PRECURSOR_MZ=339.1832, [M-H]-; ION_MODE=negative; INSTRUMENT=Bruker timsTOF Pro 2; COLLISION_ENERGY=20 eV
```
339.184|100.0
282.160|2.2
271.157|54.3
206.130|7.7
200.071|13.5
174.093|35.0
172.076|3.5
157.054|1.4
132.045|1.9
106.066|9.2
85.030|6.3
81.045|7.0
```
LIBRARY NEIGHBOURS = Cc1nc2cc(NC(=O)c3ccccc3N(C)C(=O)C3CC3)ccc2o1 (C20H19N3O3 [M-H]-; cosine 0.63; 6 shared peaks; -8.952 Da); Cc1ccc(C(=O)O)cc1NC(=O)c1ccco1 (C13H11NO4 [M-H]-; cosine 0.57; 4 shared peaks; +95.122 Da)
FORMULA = C19H24N4O2
FRAGMENTS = 271.157 C15H19N4O-; 200.071 C12H10NO2-; 174.093 C11H12NO-; 106.066 C7H8N-; 81.045 C4H5N2-
SMILES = C(CCNC(=O)c1ccccc1N(C)C(=O)C1CC1)n1ccnc1C
